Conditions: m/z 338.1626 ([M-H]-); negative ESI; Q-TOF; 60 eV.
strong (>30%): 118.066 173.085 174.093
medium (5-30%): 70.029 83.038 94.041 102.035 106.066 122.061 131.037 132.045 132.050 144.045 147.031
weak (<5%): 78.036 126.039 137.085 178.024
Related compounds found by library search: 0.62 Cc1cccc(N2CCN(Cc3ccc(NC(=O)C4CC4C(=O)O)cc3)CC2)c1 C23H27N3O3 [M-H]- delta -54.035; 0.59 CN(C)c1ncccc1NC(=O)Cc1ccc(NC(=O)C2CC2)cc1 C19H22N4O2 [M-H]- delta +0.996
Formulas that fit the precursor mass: C18H21N5O2 (+1.0 ppm), C13H22ClN9 (+3.6 ppm), C17H26ClN3O2 (-4.4 ppm); 33 CHNOPSFCl formulas within 10 ppm
Neutral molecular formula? C18H21N5O2
What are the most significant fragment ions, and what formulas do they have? 174.093 C11H12NO-, 131.037 C6H3N4-, 118.066 C8H8N-, 106.066 C7H8N-, 94.041 C4H4N3-
Which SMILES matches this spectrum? CN(C)c1ncncc1NC(=O)Cc1ccc(NC(=O)C2CC2)cc1
